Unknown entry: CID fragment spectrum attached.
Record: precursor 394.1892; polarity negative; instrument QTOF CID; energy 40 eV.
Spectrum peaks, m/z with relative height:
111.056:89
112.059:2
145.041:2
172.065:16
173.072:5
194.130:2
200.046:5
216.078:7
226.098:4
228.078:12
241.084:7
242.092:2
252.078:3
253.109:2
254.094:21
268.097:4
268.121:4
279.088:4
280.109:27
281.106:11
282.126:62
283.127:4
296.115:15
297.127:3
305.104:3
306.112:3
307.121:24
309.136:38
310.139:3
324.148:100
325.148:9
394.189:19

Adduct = [M-H]-
Formula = C21H25N5O3
Smiles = CC(C)c1nc(C2CCN(C(=O)c3ccc4c(c3)[nH]c(=O)n4C3CC3)CC2)no1
